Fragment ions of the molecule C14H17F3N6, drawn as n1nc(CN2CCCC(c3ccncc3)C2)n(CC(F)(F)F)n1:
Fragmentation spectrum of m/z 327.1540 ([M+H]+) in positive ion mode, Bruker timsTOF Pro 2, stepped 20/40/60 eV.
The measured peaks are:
{327.155, 50} = C14H18F3N6+|{175.124, 100} = C11H15N2+|{147.094, 7} = C9H11N2+|{146.097, 8} = C10H12N+|{144.082, 5} = C10H10N+|{137.033, 18}|{132.082, 16} = C9H10N+|{130.066, 26} = C9H8N+|{120.082, 14} = C8H10N+|{118.066, 8} = C8H8N+|{117.059, 11}|{106.066, 9} = C7H8N+
